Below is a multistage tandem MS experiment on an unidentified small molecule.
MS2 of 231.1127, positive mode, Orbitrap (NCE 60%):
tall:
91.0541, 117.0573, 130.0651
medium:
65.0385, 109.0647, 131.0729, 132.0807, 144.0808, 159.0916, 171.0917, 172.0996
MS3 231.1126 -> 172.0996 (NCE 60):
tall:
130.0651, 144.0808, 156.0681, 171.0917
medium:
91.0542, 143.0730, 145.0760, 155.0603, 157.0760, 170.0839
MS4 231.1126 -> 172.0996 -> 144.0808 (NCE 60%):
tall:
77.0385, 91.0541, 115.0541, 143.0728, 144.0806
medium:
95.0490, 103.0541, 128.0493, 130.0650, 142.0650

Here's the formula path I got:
C13H15N2O2+ -(C2H3O2)-> C11H12N2+ -(CH2N)-> C10H10N+
Q: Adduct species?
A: [M+H]+
Q: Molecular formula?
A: C13H14N2O2
Q: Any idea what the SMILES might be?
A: CCc1c(C(=O)O)cnn1-c1cccc(C)c1
